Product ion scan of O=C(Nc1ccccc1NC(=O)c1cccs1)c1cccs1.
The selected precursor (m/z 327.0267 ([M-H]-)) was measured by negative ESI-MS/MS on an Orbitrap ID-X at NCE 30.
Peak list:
S (>30%): 243.0224 [C12H7N2O2S-]
M (5-30%): 82.9955 [C4H3S-]	199.0327 [C11H7N2S-]	327.0258 [C16H11N2O2S2-]
